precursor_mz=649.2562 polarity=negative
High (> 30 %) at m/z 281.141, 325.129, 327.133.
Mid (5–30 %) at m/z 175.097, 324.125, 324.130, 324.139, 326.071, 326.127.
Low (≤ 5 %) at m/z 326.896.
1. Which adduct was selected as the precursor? [2M-H]-
2. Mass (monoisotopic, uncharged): 325.1314
3. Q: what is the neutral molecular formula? C19H19NO4
4. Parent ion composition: C38H37N2O8-
5. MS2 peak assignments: 324.125 C19H18NO4-
6. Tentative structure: O=C(O)c1ccc(CNC(=O)C2CCOC2c2ccccc2)cc1
7. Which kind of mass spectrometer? Bruker timsTOF Pro 2
8. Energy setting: 40 eV
9. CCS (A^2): 262.6
